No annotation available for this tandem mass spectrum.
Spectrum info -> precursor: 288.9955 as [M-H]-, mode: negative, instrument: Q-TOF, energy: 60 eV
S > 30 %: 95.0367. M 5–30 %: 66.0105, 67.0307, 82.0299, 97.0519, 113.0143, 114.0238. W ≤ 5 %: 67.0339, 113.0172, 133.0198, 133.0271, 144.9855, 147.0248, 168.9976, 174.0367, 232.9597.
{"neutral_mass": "290.0041", "formula": "C9H8ClFN4O2S", "rdbe": "7", "groups": "aniline nitrogen; sulfonamide; benzene ring; aryl fluoride; aryl chloride", "smiles": "Cn1ncnc1NS(=O)(=O)c1ccc(F)cc1Cl"}
